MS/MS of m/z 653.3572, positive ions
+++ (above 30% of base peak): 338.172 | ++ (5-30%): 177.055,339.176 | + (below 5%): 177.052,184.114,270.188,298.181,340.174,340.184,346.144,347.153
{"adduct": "[2M+Na]+", "formula": "C19H25NO3", "name": "(1r,4r)-4-(3-benzylpyrrolidine-1-carbonyl)cyclohexane-1-carboxylic acid", "smiles": "O=C(O)C1CCC(C(=O)N2CCC(Cc3ccccc3)C2)CC1", "instrument": "Bruker timsTOF Pro 2", "collision_energy": "60 eV", "ccs": "263.8"}
